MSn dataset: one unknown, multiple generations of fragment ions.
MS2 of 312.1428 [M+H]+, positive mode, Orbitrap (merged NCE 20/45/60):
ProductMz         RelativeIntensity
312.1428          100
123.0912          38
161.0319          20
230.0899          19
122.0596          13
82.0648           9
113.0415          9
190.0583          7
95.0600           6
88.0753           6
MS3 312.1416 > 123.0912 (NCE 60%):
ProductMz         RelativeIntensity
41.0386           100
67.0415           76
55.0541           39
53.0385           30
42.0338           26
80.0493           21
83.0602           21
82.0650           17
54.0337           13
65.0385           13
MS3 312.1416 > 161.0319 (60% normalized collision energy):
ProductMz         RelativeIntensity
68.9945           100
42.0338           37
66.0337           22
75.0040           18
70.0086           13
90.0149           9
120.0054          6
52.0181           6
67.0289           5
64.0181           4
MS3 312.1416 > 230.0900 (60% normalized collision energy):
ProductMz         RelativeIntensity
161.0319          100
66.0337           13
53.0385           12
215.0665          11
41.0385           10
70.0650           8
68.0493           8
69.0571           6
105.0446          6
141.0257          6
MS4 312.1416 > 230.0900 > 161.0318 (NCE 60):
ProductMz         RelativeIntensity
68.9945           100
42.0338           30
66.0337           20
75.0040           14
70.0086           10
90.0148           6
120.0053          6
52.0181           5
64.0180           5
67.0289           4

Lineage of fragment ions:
C14H17F3N5+ -(C7H6F3N3)-> C7H11N2+
C14H17F3N5+ -(C8H13N3)-> C6H4F3N2+
C14H17F3N5+ -(C4H6N2)-> C10H11F3N3+ -(C4H7N)-> C6H4F3N2+
{"formula": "C14H16F3N5", "smiles": "Cc1nc(N2CC(Cn3ccnc3C)C2)cc(C(F)(F)F)n1"}
